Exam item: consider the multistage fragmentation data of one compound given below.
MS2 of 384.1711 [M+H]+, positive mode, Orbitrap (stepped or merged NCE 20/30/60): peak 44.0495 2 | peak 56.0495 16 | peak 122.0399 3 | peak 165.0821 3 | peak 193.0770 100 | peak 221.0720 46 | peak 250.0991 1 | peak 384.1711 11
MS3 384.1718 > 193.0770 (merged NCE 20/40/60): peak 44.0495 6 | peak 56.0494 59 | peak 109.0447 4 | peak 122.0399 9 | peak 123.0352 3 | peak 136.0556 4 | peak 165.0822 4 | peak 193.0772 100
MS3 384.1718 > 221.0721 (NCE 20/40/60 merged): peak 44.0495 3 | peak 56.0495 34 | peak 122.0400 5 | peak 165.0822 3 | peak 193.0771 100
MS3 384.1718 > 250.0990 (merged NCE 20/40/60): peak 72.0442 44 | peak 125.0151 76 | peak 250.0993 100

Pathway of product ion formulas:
C21H23FN3O3+ -(C11H13NO2)-> C10H10FN2O+
C21H23FN3O3+ -(C10H13NO)-> C11H10FN2O2+
C21H23FN3O3+ -(C9H10O)-> C12H13FN3O2+
Give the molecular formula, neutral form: C21H22FN3O3
Can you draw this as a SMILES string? O1Cc2ccccc2CC1CNC(=O)CN1CCN(c2ccc(F)cc2)C1=O
